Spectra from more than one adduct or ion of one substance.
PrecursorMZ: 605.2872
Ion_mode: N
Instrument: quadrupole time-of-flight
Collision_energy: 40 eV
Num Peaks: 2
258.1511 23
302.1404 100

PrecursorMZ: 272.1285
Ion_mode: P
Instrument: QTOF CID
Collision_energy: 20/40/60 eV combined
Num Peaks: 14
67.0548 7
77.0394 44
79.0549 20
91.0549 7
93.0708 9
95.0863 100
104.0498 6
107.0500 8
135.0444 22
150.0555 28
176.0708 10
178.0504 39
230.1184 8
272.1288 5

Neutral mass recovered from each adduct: 303.1472 from 605.2872 as [2M-H]-; 303.1474 from 272.1285 as [M+H-CH3OH]+.
{"formula": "C17H21NO4", "fragments": "from the [M+H-CH3OH]+ precursor, 178.0504 C9H8NO3+, 150.0555 C8H8NO2+, 135.0444 C8H7O2+, 95.0863 C7H11+, 77.0394 C6H5+", "smiles": "COCc1cc(NC(=O)CC2=CCCCC2)cc(C(=O)O)c1"}
